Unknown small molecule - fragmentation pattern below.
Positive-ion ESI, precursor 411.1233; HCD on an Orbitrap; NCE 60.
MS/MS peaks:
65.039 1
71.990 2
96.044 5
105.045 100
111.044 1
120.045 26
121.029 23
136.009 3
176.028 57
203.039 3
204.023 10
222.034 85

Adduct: [M+H]+
Formula: C19H18N6O3S
Groups: amide, aniline nitrogen, benzene ring, pyridine, thiazole
Smiles: n1c(C(=O)Nc2ccc(C(=O)NCCC(N)=O)cc2)csc1Nc1ccccn1
